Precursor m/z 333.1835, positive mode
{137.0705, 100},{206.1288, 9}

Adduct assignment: [M+H]+. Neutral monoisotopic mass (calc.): 332.1761. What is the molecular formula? C16H21FN6O. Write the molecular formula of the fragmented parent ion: C16H22FN6O+. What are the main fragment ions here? 206.1288 C11H16N3O+; 137.0705 C7H9N2O+. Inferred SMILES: N1(c2ncnc(C)c2F)CCN(C(=O)c2c(C)nn(C)c2C)CC1. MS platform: Orbitrap ID-X. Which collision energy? NCE 60%.
